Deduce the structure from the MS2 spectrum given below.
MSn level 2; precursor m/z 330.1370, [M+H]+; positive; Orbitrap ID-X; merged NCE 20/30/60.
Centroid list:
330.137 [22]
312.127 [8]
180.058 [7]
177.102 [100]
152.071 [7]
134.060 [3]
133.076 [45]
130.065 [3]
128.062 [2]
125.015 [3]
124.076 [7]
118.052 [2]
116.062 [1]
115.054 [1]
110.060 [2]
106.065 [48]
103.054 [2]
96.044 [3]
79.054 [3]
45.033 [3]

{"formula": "C18H20ClN3O", "smiles": "CCc1cccnc1C(=O)N1CCNCC1c1cccc(Cl)c1"}
